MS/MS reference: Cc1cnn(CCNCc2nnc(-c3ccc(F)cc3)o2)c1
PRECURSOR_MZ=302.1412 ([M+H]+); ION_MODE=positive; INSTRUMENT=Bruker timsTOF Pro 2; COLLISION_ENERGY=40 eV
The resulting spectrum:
83.0606 100 C4H7N2+
95.0297 5 C6H4F+
109.0766 17
123.0243 18
138.1030 61 C7H12N3+
165.0461 28 C8H6FN2O+
